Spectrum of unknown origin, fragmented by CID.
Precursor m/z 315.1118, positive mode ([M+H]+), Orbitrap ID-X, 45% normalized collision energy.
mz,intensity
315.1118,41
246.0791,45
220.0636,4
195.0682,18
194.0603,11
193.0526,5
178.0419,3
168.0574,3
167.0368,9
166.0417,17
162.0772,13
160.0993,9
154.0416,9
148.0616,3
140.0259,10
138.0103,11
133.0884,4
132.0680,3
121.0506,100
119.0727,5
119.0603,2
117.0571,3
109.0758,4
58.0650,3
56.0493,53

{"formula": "C15H15ClN6", "smiles": "Clc1ccc(N2CCN(c3ccc4nncn4n3)CC2)cc1"}
